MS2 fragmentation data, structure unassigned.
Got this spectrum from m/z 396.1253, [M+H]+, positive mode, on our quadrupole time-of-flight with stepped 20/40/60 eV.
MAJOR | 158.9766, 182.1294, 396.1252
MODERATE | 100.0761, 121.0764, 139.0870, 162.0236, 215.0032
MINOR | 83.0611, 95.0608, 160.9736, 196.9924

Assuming [M+H]+, what neutral mass results? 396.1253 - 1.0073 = 395.1180 Da.
Within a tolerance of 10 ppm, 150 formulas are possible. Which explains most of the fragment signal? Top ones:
C16H22N5O3PS -0.2 ppm, 100%
C15H24ClFN3O4P +0.8 ppm, 99%
C14H20ClF2N5O4 +2.1 ppm, 99%
C13H20F2N5O5P +2.6 ppm, 100%
C19H23Cl2N3O2 +3.3 ppm, 99%
Fragment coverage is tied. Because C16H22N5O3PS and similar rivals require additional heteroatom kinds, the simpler C19H23Cl2N3O2 is chosen (+3.3 ppm; RDBE 9).
So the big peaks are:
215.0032 C10H9Cl2O+, loss of C9H15N3O
182.1294 C9H16N3O+, loss of C10H8Cl2O
162.0236 C10H7Cl+, loss of C9H17ClN3O2
158.9766 C7H5Cl2+, loss of C12H19N3O2
139.0870 C7H11N2O+, loss of C12H13Cl2NO
121.0764 C7H9N2+, loss of C12H15Cl2NO2
100.0761 C5H10NO+, loss of C14H14Cl2N2O; methylene-morpholinium
These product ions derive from c1c(CCCC(=O)N2CCOC(Cn3cc(C)cn3)C2)ccc(Cl)c1Cl, molecular formula C19H23Cl2N3O2.
